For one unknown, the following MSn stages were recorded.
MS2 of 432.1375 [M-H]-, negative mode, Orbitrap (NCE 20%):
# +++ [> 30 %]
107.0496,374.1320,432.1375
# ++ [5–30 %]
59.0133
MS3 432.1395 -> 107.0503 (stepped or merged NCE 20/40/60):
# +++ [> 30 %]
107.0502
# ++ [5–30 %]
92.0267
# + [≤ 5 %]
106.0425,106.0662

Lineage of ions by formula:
C24H22N3O3S- -(C17H15N3O2S)-> C7H7O-
- What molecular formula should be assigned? C24H23N3O3S
- Compound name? N-[(6-ETHYL-5-OXO-5,6-DIHYDROPYRIDO[2,3-B][1,5]BENZOTHIAZEPIN-9-YL)METHYL]-2-(3-METHYLPHENOXY)ACETAMIDE
- Proposed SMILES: CCN1C(=O)c2cccnc2Sc2cc(CNC(=O)COc3cccc(C)c3)ccc21
